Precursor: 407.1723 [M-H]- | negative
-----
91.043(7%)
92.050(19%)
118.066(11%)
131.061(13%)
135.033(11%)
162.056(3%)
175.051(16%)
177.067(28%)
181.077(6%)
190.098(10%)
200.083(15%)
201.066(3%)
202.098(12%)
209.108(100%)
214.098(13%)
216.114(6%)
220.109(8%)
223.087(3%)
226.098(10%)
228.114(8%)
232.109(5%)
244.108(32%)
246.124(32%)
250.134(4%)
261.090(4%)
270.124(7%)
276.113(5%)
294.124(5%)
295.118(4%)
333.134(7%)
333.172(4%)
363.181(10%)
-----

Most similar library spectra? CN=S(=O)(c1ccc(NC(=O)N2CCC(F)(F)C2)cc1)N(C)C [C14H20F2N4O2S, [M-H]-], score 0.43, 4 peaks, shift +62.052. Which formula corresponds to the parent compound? C22H24N4O4. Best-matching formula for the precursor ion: C22H23N4O4-. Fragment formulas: 246.124 C13H16N3O2-, 244.108 C13H14N3O2-, 200.083 C11H10N3O-, 131.061 C8H7N2-, 92.050 C6H6N-. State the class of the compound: Organoheterocyclic compounds / Pyridopyrimidines. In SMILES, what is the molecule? Cc1cc(C(C)Nc2ccccc2C(=O)O)c2nc(N3CCOCC3)cc(=O)n2c1. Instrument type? Orbitrap ID-X. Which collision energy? NCE 45.
